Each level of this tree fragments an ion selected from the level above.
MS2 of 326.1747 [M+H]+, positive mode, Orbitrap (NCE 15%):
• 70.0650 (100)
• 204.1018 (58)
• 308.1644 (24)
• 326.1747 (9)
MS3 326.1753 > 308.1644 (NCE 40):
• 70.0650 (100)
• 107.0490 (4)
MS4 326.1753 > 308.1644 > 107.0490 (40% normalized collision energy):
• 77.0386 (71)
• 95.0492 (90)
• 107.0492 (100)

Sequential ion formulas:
C20H24NO3+ -(H2O)-> C20H22NO2+ -(C13H15NO)-> C7H7O+
1. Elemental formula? C20H23NO3
2. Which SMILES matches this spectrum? O=C(Cc1ccc(O)cc1)N1CCCC1CC(O)c1ccccc1
